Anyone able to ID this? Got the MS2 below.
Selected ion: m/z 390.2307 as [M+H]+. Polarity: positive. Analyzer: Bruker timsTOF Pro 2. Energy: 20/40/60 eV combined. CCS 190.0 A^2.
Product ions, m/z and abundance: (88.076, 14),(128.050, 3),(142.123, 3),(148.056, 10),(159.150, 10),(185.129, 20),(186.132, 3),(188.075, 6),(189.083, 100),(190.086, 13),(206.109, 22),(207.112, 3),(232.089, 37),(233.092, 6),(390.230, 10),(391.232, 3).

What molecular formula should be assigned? C20H28FN5O2. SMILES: C1COCCN1C(C)(C)CNC(=O)NC(c1ccccc1F)c1nccn1C.
